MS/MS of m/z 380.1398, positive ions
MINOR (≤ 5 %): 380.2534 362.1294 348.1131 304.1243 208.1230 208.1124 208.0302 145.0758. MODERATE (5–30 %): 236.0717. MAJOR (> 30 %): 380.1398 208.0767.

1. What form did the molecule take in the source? [M+H]+
2. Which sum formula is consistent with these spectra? C21H18FN3O3
3. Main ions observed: 236.0717 C12H11FNO3+; 208.0767 C11H11FNO2+
4. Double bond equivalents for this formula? 14
5. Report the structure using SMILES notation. COC(=O)N1CCc2ccc(F)cc2C1C(=O)Nc1cccc2cccnc12
6. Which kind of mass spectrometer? Orbitrap ID-X
7. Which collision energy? 15% (normalized)
